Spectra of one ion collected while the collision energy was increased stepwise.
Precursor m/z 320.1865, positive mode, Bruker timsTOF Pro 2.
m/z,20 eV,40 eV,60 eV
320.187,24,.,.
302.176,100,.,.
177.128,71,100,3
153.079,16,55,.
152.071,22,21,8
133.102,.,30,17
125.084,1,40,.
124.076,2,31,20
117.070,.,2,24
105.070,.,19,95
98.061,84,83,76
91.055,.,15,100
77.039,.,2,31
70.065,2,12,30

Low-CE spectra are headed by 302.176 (C18H24NO3+); high-CE spectra are headed by 91.055 (C7H7+).
{"adduct": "[M+H]+", "fragments": "302.176 C18H24NO3+; 177.128 C12H17O+; 153.079 C8H11NO2+; 152.071 C8H10NO2+; 133.102 C10H13+; 125.084 C7H11NO+; 124.076 C7H10NO+; 117.070 C9H9+", "formula": "C18H25NO4", "smiles": "CC(Oc1ccc(C(C)(C)C)cc1)C(=O)NC1CC(C(=O)O)C1"}
